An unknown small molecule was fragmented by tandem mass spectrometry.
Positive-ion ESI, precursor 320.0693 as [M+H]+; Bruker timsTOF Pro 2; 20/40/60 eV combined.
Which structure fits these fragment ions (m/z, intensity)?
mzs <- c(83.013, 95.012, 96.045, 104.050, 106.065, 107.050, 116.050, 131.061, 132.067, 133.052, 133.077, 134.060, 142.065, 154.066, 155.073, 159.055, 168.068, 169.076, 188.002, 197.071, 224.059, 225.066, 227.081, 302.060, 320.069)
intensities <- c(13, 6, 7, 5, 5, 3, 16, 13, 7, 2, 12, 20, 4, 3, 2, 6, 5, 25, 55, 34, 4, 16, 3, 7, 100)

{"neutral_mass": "319.0627", "formula": "C14H13N3O4S", "rdbe": "10", "smiles": "CNS(=O)(=O)c1cc(C(=O)Nc2cccc3[nH]ccc23)co1"}
